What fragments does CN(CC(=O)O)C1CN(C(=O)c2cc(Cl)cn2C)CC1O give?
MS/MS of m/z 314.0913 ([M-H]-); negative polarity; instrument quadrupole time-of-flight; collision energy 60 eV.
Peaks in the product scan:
(114.011 1000)(C5H5ClN-)  (84.009 217)(C3H2NO2-)  (99.996 168)(C4H3ClN-)  (82.031 45)(C4H4NO-)  (137.993 22)  (88.041 21)(C3H6NO2-)
CCS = 178.8
